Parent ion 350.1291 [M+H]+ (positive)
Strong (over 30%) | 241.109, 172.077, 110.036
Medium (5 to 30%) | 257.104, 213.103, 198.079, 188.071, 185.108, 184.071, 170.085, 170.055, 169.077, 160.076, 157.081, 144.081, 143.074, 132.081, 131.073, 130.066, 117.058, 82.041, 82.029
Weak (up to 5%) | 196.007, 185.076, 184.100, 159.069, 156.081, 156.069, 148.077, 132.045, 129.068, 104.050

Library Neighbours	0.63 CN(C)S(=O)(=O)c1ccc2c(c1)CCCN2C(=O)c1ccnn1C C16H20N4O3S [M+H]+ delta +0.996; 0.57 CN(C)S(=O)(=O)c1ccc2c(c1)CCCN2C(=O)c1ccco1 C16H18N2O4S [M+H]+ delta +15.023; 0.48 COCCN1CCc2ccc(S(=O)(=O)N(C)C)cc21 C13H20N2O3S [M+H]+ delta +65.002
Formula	C15H19N5O3S
Groups	amide, sulfonamide, benzene ring
Smiles	CN(C)S(=O)(=O)c1ccc2c(c1)CCCN2C(=O)c1cnnn1C
Name	N,N-dimethyl-1-(1-methyl-1H-1,2,3-triazole-5-carbonyl)-1,2,3,4-tetrahydroquinoline-6-sulfonamide
Instrument	Bruker timsTOF Pro 2
Collision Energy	40 eV
Ccs	185.1
